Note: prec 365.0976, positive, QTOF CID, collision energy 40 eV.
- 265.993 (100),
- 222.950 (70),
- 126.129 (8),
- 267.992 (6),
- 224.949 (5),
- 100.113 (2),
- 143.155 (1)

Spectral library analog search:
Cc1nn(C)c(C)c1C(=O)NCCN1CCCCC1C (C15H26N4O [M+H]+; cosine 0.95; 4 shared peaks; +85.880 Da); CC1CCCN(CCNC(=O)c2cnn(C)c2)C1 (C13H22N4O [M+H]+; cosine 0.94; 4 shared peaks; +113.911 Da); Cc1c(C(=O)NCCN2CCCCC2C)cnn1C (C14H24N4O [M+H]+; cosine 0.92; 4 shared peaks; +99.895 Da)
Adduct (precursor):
[M+H]+
Formula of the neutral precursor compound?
C16H21BrN4O
From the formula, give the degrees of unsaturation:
8
Which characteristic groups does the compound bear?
amide; tertiary amine; pyridine; piperidine; aryl bromide
Enter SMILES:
CC1CCCN(CCNC(=O)c2c[nH]c3ncc(Br)cc23)C1
Name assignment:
5-bromo-N-[2-(3-methylpiperidin-1-yl)ethyl]-1H-pyrrolo[2,3-b]pyridine-3-carboxamide
